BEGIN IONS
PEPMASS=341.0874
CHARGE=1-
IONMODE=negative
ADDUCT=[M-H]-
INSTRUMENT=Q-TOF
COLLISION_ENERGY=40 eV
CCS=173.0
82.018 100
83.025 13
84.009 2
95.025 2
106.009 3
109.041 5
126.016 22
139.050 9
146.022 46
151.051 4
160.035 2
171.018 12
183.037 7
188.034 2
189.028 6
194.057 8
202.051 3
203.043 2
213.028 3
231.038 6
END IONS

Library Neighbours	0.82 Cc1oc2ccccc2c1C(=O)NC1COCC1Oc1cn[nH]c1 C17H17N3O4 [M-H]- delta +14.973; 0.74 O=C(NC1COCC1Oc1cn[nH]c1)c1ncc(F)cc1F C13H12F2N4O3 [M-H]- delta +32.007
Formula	C14H13F3N4O3
Fragments	146.022 C6H3F3N-; 126.016 C6H2F2N-; 82.018 C3H2N2O-
Smiles	O=C(NC1COCC1Oc1cn[nH]c1)c1ccc(C(F)(F)F)cn1
